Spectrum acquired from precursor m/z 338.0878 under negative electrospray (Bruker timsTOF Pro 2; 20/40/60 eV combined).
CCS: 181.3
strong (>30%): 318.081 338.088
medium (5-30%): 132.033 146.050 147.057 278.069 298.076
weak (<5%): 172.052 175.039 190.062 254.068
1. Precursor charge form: [M-H]-
2. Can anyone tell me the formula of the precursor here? C14H11F3N5O2-
3. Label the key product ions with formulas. 318.081 C14H10F2N5O2-; 298.076 C14H9FN5O2-; 278.069 C14H8N5O2-
4. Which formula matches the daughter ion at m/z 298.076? C14H9FN5O2-
5. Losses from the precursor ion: FH (hydrogen fluoride) to 318.081
6. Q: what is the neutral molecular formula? C14H12F3N5O2
7. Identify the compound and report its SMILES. Cn1c(=O)[nH]c2cc(C(=O)Nc3ccn(CC(F)(F)F)n3)ccc21
